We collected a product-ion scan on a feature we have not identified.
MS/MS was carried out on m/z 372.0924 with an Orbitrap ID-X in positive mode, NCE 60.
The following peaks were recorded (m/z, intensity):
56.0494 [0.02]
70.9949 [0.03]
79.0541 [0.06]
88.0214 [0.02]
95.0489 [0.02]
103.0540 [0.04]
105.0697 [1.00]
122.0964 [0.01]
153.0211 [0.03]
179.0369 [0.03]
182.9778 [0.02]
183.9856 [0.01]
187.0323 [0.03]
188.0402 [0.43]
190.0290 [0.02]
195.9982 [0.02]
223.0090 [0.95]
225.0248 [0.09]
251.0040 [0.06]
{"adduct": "[M+H]+", "neutral_mass": "371.0859", "precursor_ion": "C19H19ClN3OS+", "fragments": "251.0040 C11H8ClN2OS+, 225.0248 C10H10ClN2S+, 223.0090 C10H8ClN2S+, 188.0402 C10H8N2S+, 187.0323 C10H7N2S+, 105.0697 C8H9+, 103.0540 C8H7+, 79.0541 C6H7+", "formula": "C19H18ClN3OS", "rdbe": "12", "groups": "amide, aniline nitrogen, benzene ring, thiazole, aryl chloride", "smiles": "O=C(Cc1csc(Nc2cccc(Cl)c2)n1)NCCc1ccccc1"}
